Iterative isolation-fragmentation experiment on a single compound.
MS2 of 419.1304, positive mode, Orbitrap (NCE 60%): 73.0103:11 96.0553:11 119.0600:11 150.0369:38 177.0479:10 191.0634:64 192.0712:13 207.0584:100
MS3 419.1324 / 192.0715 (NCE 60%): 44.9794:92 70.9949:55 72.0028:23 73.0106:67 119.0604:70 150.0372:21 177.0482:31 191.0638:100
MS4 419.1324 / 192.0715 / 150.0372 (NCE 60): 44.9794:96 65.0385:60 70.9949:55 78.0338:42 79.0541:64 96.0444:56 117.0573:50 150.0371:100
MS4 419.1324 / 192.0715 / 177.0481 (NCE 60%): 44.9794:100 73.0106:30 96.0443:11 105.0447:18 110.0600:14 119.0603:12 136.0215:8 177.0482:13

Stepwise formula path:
C18H23N6O2S2+, minus C8H11N4O2S gives C10H12N2S+, minus C2H4N gives C8H8NS+
C18H23N6O2S2+, minus C8H11N4O2S gives C10H12N2S+, minus CH3 gives C9H9N2S+
adduct	[M+H]+
formula	C18H22N6O2S2
smiles	Cc1csc(-c2cc(S(=O)(=O)N3CCN(c4ncccn4)CC3)c(C)n2C)n1
